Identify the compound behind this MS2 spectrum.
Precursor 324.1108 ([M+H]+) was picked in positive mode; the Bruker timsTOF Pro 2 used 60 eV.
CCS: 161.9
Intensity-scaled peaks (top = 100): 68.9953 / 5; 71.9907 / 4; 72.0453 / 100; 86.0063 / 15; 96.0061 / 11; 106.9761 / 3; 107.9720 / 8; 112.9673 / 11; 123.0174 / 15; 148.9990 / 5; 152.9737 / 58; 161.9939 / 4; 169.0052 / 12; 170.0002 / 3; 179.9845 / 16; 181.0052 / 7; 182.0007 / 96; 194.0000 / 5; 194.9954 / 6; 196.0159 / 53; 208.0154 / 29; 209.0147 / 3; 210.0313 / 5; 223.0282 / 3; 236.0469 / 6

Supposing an [M+H]+ ion, M works out to 324.1108 - 1.0073 = 323.1035 Da.
There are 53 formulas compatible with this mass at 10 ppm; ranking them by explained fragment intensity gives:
C11H16F3N5OS +2.3 ppm, 69%
C10H19Cl2N7O +2.2 ppm, 56%
C8H15ClFN9O2 +4.3 ppm, 47%
C14H15F2N5S +5.9 ppm, 42%
C13H14FN5O4 +1.7 ppm, 37%
Since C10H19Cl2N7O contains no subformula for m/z 68.9953, and C11H16F3N5OS yields CF3+, the latter is preferred.
The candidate C11H16F3N5OS wins on explained fragment intensity; error +2.3 ppm, RDBE 5.
Assigned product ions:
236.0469 C8H9F3N3S+, loss of C3H8N2O
208.0154 C6H5F3N3S+, loss of C5H12N2O
196.0159 C5H5F3N3S+, loss of C6H12N2O
194.0000 C5H3F3N3S+, loss of C6H14N2O
182.0007 C4H3F3N3S+, loss of C7H14N2O
181.0052 C5H4F3N2S+, loss of C6H13N3O
179.9845 C4HF3N3S+, loss of C7H16N2O
152.9737 C3F3N2S+, loss of C8H17N3O
72.0453 C3H6NO+, loss of C8H11F3N4S
Suggested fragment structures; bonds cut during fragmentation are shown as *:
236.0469 *CCCN(CC*)c1nnc(C(F)(F)F)s1
152.9737 *c1nnc(C(F)(F)F)s1
72.0453 *C(=O)N(C)C
With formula C11H16F3N5OS, the structure that explains the spectrum is CN(C)C(=O)N1CCCN(c2nnc(C(F)(F)F)s2)CC1.
